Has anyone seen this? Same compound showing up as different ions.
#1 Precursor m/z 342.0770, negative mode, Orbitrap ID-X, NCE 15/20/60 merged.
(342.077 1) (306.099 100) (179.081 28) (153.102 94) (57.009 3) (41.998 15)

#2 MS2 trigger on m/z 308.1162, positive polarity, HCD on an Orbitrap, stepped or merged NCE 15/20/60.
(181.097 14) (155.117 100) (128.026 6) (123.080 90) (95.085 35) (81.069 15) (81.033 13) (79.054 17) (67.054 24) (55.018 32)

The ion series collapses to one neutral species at 307.1076 from 342.0770 as [M+Cl]-, 307.1089 from 308.1162 as [M+H]+.
1. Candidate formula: C15H18ClN3O2
2. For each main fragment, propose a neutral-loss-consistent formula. from the [M+Cl]- precursor, 306.099 C15H17ClN3O2-; 179.081 C9H11N2O2-; 153.102 C8H13N2O-; 57.009 CHN2O-; 41.998 CNO-
3. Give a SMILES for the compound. O=C(NNC(=O)C1C2CCCCC21)Nc1ccc(Cl)cc1
